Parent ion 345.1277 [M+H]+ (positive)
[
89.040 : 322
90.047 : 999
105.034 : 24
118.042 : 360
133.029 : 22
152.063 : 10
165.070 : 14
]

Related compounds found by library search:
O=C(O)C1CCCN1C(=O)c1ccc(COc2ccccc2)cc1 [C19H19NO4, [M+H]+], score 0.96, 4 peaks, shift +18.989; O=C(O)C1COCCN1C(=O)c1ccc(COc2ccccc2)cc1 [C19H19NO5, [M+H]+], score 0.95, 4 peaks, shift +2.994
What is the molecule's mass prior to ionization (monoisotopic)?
344.1195
What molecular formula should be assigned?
C18H20N2O3S
Which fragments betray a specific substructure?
105.034 = benzoyl
Can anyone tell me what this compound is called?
(3S)-1-{3-[(benzenesulfonyl)methyl]benzoyl}pyrrolidin-3-amine
Q: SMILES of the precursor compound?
NC1CCN(C(=O)c2cccc(CS(=O)(=O)c3ccccc3)c2)C1
MS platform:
Bruker timsTOF Pro 2
Which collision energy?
60 eV
CCS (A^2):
181.5
